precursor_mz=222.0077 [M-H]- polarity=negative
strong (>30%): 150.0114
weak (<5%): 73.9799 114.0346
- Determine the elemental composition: C9H6ClN3O2
- Functional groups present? carboxylic acid; benzene ring; aryl chloride
- Annotated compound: 1-(2-chlorophenyl)-1H-1,2,3-triazole-5-carboxylic acid
- Structural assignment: O=C(O)c1cnnn1-c1ccccc1Cl
- Which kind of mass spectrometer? Orbitrap ID-X
- Which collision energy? merged NCE 15/20/60
